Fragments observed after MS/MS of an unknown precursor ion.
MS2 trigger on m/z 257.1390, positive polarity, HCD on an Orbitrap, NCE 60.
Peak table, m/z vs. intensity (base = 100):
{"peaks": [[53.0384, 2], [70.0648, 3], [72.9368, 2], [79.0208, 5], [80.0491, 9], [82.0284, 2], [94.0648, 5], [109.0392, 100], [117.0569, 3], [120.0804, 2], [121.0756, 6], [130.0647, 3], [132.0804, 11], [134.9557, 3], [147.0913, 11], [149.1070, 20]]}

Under [M+H]+, neutral M equals 257.1390 - 1.0073 = 256.1317 Da.
5 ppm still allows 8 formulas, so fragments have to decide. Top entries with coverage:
C9H16F4N4 +2.4 ppm, 5%
C14H16N4O -2.7 ppm, 94%
C7H13FN10 +3.3 ppm, 40%
C11H22F2O2S +3.4 ppm, 3%
C6H18ClFN8 -3.8 ppm, 28%
Fragment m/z 109.0392 (C5H5N2O+) is derivable from C14H16N4O only; C7H13FN10 lacks the atoms for it.
Since C14H16N4O explains more fragment intensity than any rival, it was chosen (-2.7 ppm, RDBE 9).
Annotated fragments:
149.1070 C9H13N2+, loss of C5H4N2O
147.0913 C9H11N2+, loss of C5H6N2O
132.0804 C9H10N+, loss of C5H7N3O
121.0756 C7H9N2+, loss of C7H8N2O
109.0392 C5H5N2O+, loss of C9H12N2
94.0648 C6H8N+, loss of C8H9N3O
80.0491 C5H6N+, loss of C9H11N3O
The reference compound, Cc1[nH]ncc1C(=O)N1CCCC1c1cccnc1, has the formula C14H16N4O.
Record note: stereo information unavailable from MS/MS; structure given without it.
